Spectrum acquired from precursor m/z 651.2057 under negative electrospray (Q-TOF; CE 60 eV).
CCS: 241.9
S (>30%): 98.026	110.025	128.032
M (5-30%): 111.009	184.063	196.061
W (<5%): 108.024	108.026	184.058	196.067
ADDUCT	[2M-H]-
FORMULA	C15H16F2N2O4
RDBE	8
SMILES	O=C(O)CCCNC(=O)C1CC(=O)N(c2cc(F)cc(F)c2)C1
